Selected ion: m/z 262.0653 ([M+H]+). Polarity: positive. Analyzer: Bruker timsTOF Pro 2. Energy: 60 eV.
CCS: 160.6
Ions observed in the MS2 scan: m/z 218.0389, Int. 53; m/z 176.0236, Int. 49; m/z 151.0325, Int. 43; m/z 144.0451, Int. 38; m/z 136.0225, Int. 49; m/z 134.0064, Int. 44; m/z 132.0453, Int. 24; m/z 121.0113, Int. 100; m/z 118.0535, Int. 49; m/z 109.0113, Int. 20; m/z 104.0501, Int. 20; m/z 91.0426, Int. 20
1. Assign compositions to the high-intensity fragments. 218.0389 C10H8N3OS+, 132.0453 C8H6NO+, 104.0501 C7H6N+, 91.0426 C6H5N+
2. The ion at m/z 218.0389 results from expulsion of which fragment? C2H4O
3. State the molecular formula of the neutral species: C12H11N3O2S
4. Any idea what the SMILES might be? CNc1nc(-c2ccc3c(c2)NC(=O)CO3)cs1
